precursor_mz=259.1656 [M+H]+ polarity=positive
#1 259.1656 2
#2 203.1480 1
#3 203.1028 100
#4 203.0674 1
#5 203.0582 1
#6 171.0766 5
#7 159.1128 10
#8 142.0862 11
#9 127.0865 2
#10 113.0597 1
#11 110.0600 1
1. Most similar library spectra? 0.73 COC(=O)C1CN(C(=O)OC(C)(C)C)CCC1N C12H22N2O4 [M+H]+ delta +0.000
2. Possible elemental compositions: C12H22N2O4 (+1.4 ppm), C13H18N6 (-3.8 ppm), C15H21F3 (-4.7 ppm)
3. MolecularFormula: C12H22N2O4
4. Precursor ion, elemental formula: C12H23N2O4+
5. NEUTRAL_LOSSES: C4H8 (butene) to 203.1028, C5H8O2 (a Boc group, as isobutene + CO2) to 159.1128
6. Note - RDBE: 3
7. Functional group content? ester, methoxy, secondary amine, carbamate, piperidine
8. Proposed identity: trans-4-Boc-Amino-piperidine-3-carboxylic acid methyl ester
9. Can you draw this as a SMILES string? COC(=O)C1CNCCC1NC(=O)OC(C)(C)C
10. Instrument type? Orbitrap ID-X
11. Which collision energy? 15% (normalized)
